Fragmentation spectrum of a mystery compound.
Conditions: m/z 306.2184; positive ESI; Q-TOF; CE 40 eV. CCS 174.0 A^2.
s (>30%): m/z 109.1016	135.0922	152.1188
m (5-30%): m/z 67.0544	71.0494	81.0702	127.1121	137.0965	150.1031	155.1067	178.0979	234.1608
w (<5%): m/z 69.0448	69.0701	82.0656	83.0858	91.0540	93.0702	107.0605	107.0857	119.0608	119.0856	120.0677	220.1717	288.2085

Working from [M+H]+: M = 306.2184 - 1.0073 = 305.2111 Da.
Formula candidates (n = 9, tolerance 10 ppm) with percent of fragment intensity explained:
C10H27N9S +0.4 ppm, 71%
C17H27N3O2 +2.6 ppm, 100%
C15H32NO3P -2.8 ppm, 95%
C10H24FN9O +7.7 ppm, 72%
C12H25F2N7 -9.3 ppm, 66%
Peak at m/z 69.0448: consistent with C3H5N2+ from C17H27N3O2, impossible for C15H32NO3P.
Formula C17H27N3O2 matches the most product ion signal (+2.6 ppm, 6 rings plus double bonds).
Interpretation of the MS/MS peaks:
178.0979 C9H12N3O+, loss of C8H16O
155.1067 C9H15O2+, loss of C8H13N3
152.1188 C8H14N3+, loss of C9H14O2
150.1031 C8H12N3+, loss of C9H16O2
135.0922 C8H11N2+, loss of C9H17NO2
127.1121 C8H15O+, loss of C9H13N3O
109.1016 C8H13+, loss of C9H15N3O2
71.0494 C4H7O+, loss of C13H21N3O
67.0544 C5H7+, loss of C12H21N3O2
Structural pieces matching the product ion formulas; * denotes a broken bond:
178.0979 *C(=O)N1CCC(c2ncc[nH]2)CC1
155.1067 *C(=O)C1CCCOC1C(C)C
152.1188 *N1CCC(c2ncc[nH]2)CC1
150.1031 *N1CCC(c2ncc[nH]2)CC1
All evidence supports C17H27N3O2 with the connectivity CC(C)C1OCCCC1C(=O)N1CCC(c2ncc[nH]2)CC1.
